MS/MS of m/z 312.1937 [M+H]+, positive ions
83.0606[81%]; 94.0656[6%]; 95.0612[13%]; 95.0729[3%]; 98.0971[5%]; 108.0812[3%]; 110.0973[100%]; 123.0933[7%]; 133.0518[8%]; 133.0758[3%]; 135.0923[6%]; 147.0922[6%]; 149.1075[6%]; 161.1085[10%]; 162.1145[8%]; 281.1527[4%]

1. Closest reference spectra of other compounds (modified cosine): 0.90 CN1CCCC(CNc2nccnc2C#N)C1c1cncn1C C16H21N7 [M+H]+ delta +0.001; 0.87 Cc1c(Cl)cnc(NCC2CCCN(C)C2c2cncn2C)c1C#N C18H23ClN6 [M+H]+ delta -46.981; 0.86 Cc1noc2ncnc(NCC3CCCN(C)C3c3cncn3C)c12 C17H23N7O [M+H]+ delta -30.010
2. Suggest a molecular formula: C16H21N7
3. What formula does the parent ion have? C16H22N7+
4. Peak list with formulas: 110.0973 C7H12N+; 95.0612 C5H7N2+; 83.0606 C4H7N2+
5. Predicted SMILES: CN1CCCC(CNc2cnc(C#N)cn2)C1c1cncn1C
6. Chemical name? 5-({[(2R,3S)-1-methyl-2-(1-methyl-1H-imidazol-5-yl)piperidin-3-yl]methyl}amino)pyrazine-2-carbonitrile
7. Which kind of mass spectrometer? Bruker timsTOF Pro 2
8. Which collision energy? 40 eV
9. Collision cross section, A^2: 179.8
